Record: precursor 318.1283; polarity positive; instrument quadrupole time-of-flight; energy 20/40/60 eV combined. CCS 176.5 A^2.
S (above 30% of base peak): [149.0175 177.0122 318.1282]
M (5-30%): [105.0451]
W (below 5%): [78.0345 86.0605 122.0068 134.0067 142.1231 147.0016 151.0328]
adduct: [M+H]+
formula: C16H19N3O2S
smiles: Nc1c(C(=O)N2CCOCC2CC2CC2)sc2ncccc12
